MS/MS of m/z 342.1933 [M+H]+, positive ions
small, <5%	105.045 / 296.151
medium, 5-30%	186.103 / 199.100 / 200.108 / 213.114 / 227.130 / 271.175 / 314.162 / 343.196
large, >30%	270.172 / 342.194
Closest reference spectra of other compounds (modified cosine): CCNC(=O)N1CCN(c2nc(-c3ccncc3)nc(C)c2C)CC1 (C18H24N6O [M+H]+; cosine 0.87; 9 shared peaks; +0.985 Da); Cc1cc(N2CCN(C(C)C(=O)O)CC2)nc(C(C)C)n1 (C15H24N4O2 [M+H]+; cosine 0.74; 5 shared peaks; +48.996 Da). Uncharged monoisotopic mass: 341.1852. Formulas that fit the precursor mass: C12H29Cl2N7 (-0.4 ppm), C18H23N5O2 (+2.5 ppm), C17H28ClN3O2 (-2.9 ppm), C13H29FN3O4P (-5.7 ppm), C13H21F2N9 (-8.1 ppm); 32 CHNOPSFCl formulas within 10 ppm. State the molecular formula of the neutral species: C18H23N5O2. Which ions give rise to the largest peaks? 314.162 C16H20N5O2+; 296.151 C16H18N5O+; 270.172 C15H20N5+; 227.130 C13H15N4+; 213.114 C12H13N4+; 199.100 C11H11N4+; 186.103 C11H12N3+; 105.045 C6H5N2+. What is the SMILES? C1CN(c2nc(-c3ccncc3)nc(C)c2C)CCN1C(=O)OCC. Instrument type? Bruker timsTOF Pro 2. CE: 20/40/60 eV combined. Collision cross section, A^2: 188.8.
